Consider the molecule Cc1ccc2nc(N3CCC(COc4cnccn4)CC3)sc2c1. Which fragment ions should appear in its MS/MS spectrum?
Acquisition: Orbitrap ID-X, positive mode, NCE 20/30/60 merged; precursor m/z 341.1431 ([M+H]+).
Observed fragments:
strong (>30%): 341.1423 245.1106
medium (5-30%): 217.0793 191.0636 177.0479 165.0478 150.0368 141.0697
weak (<5%): 203.0635 200.0525 81.0695 79.0539
